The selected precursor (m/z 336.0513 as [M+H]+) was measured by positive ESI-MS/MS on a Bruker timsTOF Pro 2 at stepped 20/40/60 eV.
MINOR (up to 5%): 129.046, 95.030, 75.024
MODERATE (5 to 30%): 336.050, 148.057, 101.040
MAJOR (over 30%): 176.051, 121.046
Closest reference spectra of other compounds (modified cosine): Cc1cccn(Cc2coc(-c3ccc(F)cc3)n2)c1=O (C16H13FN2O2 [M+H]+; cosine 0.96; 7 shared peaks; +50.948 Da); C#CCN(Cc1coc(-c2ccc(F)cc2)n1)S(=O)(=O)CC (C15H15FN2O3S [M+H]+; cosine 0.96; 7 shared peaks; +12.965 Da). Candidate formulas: C10H17Cl2F2N3OS (+0.8 ppm), C18H9NO6 (+3.1 ppm), C16H11F2NO3S (+3.7 ppm), C10H11ClF5N3O2 (-5.9 ppm), C9H14ClF3N3O3P (+8.0 ppm); 92 CHNOPSFCl formulas within 10 ppm. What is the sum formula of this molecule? C16H11F2NO3S. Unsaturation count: 11. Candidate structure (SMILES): C(c1coc(-c2ccc(F)cc2)n1)S(=O)(=O)c1ccc(F)cc1. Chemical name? 4-[(4-fluorobenzenesulfonyl)methyl]-2-(4-fluorophenyl)-1,3-oxazole.
